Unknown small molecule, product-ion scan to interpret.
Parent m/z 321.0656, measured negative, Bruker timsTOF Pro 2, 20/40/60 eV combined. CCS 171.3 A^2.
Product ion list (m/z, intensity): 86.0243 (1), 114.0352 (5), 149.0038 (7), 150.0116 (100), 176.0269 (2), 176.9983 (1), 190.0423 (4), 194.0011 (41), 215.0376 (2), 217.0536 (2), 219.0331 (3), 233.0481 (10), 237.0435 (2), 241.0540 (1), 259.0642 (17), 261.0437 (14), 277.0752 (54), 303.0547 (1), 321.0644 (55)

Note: [M-H]- assumed; M = 321.0656 + 1.0073 = 322.0729 Da.
Of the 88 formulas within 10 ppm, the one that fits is C15H15ClN2O4 (+2.6 ppm, RDBE 9).
Which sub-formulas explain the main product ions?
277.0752 C14H14ClN2O2-, loss of carbon dioxide (CO2)
261.0437 C13H10ClN2O2-, loss of acetic acid (C2H4O2)
259.0642 C14H12ClN2O-, loss of CH2O3
233.0481 C12H10ClN2O-, loss of C3H4O3
150.0116 C8H5ClN-, loss of C7H9NO4
149.0038 C8H4ClN-, loss of C7H10NO4
114.0352 C8H4N-, loss of C7H10ClNO4
Interpreted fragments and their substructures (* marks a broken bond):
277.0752 *CC1CN(C(=O)c2cc3cc(Cl)ccc3[nH]2)CCO1
261.0437 *C1CN(C(=O)c2cc3cc(Cl)ccc3[nH]2)CCO1
233.0481 *CCN(C*)C(=O)c1cc2cc(Cl)ccc2[nH]1
150.0116 *c1cc2cc(Cl)ccc2[nH]1
Annotation: O=C(O)CC1CN(C(=O)c2cc3cc(Cl)ccc3[nH]2)CCO1, C15H15ClN2O4
Positional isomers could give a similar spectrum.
